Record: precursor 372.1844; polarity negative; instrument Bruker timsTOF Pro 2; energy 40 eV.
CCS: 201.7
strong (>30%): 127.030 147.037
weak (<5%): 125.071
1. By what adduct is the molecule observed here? [M-H]-
2. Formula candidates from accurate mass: C13H32ClN5O3S (+0.6 ppm), C19H24FN5O2 (+0.7 ppm), C14H33ClN3O4P (+5.2 ppm); 53 CHNOPSFCl formulas within 10 ppm
3. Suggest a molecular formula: C19H24FN5O2
4. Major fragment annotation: 147.037 C8H4FN2-; 127.030 C8H3N2-
5. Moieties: amide; urea; benzene ring; piperidine; aryl fluoride
6. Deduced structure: CC(C)(C)NC(=O)N1CCC(NC(=O)c2cc3nccnc3cc2F)CC1
7. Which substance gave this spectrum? N-[1-(tert-butylcarbamoyl)piperidin-4-yl]-7-fluoroquinoxaline-6-carboxamide
